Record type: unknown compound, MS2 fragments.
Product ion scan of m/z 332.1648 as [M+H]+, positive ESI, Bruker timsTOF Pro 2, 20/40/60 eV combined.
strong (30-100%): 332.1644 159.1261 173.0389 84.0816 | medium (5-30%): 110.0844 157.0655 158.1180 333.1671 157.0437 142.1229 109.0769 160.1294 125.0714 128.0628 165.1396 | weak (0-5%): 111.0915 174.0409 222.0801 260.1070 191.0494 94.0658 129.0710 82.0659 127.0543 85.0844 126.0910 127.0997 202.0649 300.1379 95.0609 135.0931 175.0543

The [M+H]+ assignment implies a neutral mass of 332.1648 - 1.0073 = 331.1575 Da.
Tolerance 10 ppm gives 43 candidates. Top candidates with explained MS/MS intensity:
C13H23FN5O2P +0.6 ppm, 81%
C22H21NO2 +0.9 ppm, 72%
C12H19F2N7O2 +2.1 ppm, 82%
C14H25N3O4S +2.9 ppm, 86%
On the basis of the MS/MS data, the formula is C14H25N3O4S (+2.9 ppm; 4 rings and double bonds).
Given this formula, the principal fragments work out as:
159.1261 C8H17NO2+, loss of C6H9N2O2S
158.1180 C8H16NO2+, loss of C6H10N2O2S
157.0437 C6H9N2OS+, loss of C8H17NO3
142.1229 C8H16NO+, loss of C6H10N2O3S
110.0844 C6H10N2+, loss of C8H16NO4S
109.0769 C6H9N2+, loss of C8H17NO4S
84.0816 C5H10N+, loss of C9H16N2O4S
Likely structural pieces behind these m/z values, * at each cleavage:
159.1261 *N1CC(COC)OC(C)(C)C1
158.1180 *N1CC(COC)OC(C)(C)C1
110.0844 *c1c(C)nn(C)c1C
109.0769 *c1c(C)nn(C)c1C
Verdict: 6-(methoxymethyl)-2,2-dimethyl-4-[(1,3,5-trimethyl-1H-pyrazol-4-yl)sulfonyl]morpholine, formula C14H25N3O4S, SMILES COCC1CN(S(=O)(=O)c2c(C)nn(C)c2C)CC(C)(C)O1.
